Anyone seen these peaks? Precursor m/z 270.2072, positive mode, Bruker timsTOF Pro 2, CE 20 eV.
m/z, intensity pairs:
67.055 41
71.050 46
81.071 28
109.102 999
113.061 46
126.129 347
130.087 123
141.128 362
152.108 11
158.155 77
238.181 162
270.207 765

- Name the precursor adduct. [M+H]+
- Formula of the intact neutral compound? C15H27NO3
- Which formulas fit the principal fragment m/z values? 141.128 C9H17O+, 126.129 C8H16N+, 109.102 C8H13+
- Neutral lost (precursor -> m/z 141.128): C6H11NO2
- Best-matching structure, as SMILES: COC1C(C)(C)C(NC(=O)CC2CCCO2)C1(C)C
- What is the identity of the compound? N-(3-methoxy-2,2,4,4-tetramethylcyclobutyl)-2-(oxolan-2-yl)acetamide
